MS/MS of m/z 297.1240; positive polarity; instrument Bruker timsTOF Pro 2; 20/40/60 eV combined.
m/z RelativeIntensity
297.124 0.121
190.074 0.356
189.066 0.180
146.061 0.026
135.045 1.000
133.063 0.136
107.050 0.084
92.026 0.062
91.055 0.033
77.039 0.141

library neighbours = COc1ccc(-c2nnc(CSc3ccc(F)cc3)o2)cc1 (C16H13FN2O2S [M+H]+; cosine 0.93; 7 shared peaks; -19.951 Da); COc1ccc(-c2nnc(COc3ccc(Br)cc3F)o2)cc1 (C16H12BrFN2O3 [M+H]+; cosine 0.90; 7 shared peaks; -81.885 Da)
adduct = [M+H]+
formula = C17H16N2O3
fragments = 190.074 C10H10N2O2+; 189.066 C10H9N2O2+; 107.050 C7H7O+; 92.026 C6H4O+; 77.039 C6H5+
smiles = COc1ccc(-c2nnc(COc3cccc(C)c3)o2)cc1
